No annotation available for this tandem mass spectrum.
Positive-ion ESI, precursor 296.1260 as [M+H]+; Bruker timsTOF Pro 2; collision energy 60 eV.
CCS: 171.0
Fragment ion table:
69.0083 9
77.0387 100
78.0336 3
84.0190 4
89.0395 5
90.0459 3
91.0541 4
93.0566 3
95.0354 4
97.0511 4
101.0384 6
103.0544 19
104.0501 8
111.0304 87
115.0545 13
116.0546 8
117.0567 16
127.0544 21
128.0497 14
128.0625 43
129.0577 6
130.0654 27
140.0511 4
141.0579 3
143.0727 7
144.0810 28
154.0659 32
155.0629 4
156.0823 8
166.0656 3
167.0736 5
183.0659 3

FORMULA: C14H13N7O
RDBE: 12
SMILES: O=C(Nc1nnc[nH]1)c1nnn(-c2ccccc2)c1C1CC1
